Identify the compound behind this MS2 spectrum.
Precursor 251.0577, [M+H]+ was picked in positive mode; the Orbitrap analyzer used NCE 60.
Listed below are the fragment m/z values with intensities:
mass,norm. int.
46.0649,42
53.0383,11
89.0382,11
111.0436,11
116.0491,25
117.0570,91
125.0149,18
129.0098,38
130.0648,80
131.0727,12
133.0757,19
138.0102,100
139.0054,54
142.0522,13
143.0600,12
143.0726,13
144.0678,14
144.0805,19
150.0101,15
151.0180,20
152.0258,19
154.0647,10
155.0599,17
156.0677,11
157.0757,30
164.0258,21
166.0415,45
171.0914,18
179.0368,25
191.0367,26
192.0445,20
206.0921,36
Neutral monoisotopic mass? 250.0509
Formula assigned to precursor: C12H12ClN2O2+
Dominant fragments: 192.0445 C10H9ClN2+; 191.0367 C10H8ClN2+; 179.0368 C9H8ClN2+; 171.0914 C11H11N2+; 157.0757 C10H9N2+; 155.0599 C10H7N2+; 144.0678 C9H8N2+; 125.0149 C7H6Cl+
Annotation, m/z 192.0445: C10H9ClN2+
Provide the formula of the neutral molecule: C12H11ClN2O2
Ring/double-bond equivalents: 8
Molecular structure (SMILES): CCc1c(C(=O)O)cnn1-c1ccccc1Cl
Name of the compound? 1-(2-chlorophenyl)-5-ethyl-1H-pyrazole-4-carboxylic acid
